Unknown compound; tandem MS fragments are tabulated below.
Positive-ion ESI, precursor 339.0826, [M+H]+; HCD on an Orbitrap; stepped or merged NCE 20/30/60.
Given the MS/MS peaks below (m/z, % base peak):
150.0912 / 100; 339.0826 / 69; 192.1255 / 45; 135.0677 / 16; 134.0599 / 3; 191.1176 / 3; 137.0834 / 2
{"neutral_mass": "338.0759", "formula": "C15H18N2O3S2", "rdbe": "8", "groups": "methoxy; aniline nitrogen; sulfonamide; benzene ring; piperazine; thiophene", "smiles": "COc1ccccc1N1CCN(S(=O)(=O)c2cccs2)CC1"}
